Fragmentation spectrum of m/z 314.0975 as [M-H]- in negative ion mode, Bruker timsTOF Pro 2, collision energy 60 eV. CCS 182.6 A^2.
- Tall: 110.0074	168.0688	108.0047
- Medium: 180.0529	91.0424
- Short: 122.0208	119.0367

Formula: C16H17N3O2S
Groups: amide, thioether, benzene ring, pyridine
Smiles: CN(C)C(=O)c1ccc(NC(=O)CSc2ccccn2)cc1
